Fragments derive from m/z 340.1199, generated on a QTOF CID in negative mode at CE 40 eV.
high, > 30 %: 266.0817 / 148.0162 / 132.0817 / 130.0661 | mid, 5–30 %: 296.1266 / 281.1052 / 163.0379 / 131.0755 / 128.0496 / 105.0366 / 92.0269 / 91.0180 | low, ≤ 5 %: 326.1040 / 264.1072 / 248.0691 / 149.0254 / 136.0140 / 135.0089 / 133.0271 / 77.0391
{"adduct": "[M-H]-", "neutral_mass": "341.1263", "precursor_ion": "C19H18NO5-", "fragments": "266.0817 C16H12NO3-, 148.0162 C8H4O3-, 132.0817 C9H10N-, 130.0661 C9H8N-, 128.0496 C9H6N-", "formula": "C19H19NO5", "smiles": "COc1cccc(C(=O)N2CCCc3c(C(=O)O)cccc32)c1OC"}
